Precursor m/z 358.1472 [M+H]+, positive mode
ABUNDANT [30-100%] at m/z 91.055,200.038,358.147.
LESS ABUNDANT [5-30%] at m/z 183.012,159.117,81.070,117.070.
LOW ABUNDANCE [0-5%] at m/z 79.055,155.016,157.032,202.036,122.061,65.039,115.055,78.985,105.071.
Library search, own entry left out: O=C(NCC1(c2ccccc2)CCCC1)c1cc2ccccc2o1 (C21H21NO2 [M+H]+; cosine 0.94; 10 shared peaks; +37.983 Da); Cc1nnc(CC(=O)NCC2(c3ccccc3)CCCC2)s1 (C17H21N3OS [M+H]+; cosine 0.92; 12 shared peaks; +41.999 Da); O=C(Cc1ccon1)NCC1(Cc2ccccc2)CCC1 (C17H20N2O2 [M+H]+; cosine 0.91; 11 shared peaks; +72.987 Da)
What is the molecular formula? C20H23NO3S
Annotate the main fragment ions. 200.038 C8H10NO3S+, 183.012 C8H7O3S+, 159.117 C12H15+, 91.055 C7H7+, 81.070 C6H9+
Double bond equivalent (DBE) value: 10
2D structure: CS(=O)(=O)c1cccc(C(=O)NCC2(c3ccccc3)CCCC2)c1
Instrument: Bruker timsTOF Pro 2
CE: 20/40/60 eV combined
CCS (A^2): 187.4
